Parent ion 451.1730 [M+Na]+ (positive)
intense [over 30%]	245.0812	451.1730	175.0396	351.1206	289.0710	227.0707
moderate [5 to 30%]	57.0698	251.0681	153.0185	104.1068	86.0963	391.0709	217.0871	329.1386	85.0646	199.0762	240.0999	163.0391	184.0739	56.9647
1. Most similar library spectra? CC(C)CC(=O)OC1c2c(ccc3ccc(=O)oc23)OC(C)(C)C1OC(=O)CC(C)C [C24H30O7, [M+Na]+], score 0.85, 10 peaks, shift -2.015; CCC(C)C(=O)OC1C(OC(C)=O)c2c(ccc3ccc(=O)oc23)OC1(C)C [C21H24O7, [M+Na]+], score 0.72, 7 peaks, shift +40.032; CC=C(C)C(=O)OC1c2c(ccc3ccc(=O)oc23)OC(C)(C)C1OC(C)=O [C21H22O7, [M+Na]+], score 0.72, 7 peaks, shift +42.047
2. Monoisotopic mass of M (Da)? 428.1835
3. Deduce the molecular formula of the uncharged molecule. C24H28O7
4. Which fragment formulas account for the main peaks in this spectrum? 351.1206 C19H20NaO5+; 289.0710 C15H13O6+; 245.0812 C14H13O4+; 227.0707 C14H11O3+; 175.0396 C10H7O3+
5. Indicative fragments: 57.0698 = butyl cation
6. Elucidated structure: CC1(C)Oc2ccc3ccc(=O)oc3c2C(OC(=O)C=C(C)C)C1OC(=O)CC(C)C
7. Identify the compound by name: [8,8-dimethyl-10-(3-methylbut-2-enoyloxy)-2-oxo-9,10-dihydropyrano[2,3-f]chromen-9-yl] 3-methylbutanoate
8. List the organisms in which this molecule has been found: Glehnia littoralis
9. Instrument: Orbitrap ID-X
10. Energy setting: merged NCE 20/30/60
